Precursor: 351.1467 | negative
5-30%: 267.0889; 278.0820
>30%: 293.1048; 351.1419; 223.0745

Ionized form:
[M-H]-
Best-fit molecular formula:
C19H20N4O3
Output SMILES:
Cn1c(=O)[nH]c2ncc(-c3cccc(C(=O)NC4CC(C)(O)C4)c3)cc21
Instrument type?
Bruker timsTOF Pro 2
Collision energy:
40 eV
Collision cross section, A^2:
197.0
